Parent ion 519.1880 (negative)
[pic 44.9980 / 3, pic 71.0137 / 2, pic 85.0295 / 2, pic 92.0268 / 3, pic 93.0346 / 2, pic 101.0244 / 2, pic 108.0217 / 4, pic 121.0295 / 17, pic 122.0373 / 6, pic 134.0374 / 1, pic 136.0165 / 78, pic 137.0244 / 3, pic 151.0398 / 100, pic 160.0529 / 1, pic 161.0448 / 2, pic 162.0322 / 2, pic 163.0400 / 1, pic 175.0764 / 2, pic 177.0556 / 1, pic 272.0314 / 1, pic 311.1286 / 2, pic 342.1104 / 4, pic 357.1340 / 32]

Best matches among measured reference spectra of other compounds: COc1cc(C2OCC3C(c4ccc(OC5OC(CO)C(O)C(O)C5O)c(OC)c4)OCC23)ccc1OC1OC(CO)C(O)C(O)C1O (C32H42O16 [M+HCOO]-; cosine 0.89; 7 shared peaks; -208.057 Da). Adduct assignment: [M-H]-. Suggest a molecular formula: C26H32O11. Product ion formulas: 357.1340 C20H21O6-, 151.0398 C8H7O3-, 136.0165 C7H4O3-, 122.0373 C7H6O2-, 121.0295 C7H5O2-. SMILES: O(C)c1cc(C2OCC3C(c4ccc(OC5OC(CO)C(O)C(O)C5O)c(OC)c4)OCC23)ccc1O. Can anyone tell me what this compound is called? Epipinoresinol-4'-O-|A-D-glucoside. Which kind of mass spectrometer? Orbitrap ID-X, MSn scans merged into one pseudo-MS2. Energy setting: NCE 15/20/40/60 merged.
